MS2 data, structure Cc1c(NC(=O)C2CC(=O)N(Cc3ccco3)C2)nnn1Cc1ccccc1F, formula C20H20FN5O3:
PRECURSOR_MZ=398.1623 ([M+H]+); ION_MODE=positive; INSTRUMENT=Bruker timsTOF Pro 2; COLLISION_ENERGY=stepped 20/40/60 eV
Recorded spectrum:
strong (>30%): 398.163 330.137 109.045 81.034
medium (5-30%): 380.152 301.110 289.110 207.103 192.066 83.030
weak (<5%): 318.137 162.072
